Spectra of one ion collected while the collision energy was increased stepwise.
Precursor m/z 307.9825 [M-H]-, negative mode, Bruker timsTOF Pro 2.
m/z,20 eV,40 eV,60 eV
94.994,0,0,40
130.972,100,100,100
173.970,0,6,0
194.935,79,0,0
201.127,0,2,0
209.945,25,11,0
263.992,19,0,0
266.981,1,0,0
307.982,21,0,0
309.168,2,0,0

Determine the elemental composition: C10H12ClNO4S2. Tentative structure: Cc1cc(S(=O)(=O)NC2CC(C(=O)O)C2)sc1Cl.
